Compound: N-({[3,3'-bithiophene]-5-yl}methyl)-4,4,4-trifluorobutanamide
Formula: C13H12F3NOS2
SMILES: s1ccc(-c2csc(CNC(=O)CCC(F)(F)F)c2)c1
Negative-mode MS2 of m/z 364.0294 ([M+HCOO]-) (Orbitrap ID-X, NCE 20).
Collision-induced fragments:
Peak m/z = 44.9977; 278.0106; 298.0169; 318.0232
intensity = 100; 25; 50; 22
assignment = -; -; C13H10F2NOS2-; C13H11F3NOS2-
